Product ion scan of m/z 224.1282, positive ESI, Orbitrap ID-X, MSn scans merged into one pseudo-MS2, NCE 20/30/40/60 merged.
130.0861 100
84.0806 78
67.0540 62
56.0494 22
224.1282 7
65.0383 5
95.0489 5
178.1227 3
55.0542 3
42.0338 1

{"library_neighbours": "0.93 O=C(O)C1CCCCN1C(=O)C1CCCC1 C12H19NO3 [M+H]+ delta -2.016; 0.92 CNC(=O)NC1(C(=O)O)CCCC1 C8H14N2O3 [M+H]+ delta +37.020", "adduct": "[M+H]+", "neutral_mass": "223.1208", "candidate_formulas": "C12H17NO3 (+0.4 ppm), C7H18ClN5O (+4.2 ppm), C9H18FNO4 (-4.8 ppm); 5 CHNOPSFCl formulas within 5 ppm", "formula": "C12H17NO3", "fragments": "178.1227 C11H16NO+; 130.0861 C6H12NO2+; 95.0489 C6H7O+; 84.0806 C5H10N+; 67.0540 C5H7+; 65.0383 C5H5+; 56.0494 C3H6N+; 55.0542 C4H7+", "groups": "carboxylic acid, amide, piperidine", "smiles": "O=C(O)C1CCCCN1C(=O)C1CC=CC1"}
